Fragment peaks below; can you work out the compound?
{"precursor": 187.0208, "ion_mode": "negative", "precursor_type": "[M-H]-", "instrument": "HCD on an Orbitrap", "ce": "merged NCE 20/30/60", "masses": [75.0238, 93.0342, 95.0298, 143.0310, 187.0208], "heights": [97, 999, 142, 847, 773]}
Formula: C8H6F2O3. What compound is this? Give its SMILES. c1ccc(C(=O)O)cc1OC(F)F. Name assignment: 3-(Difluoromethoxy)benzoic acid.
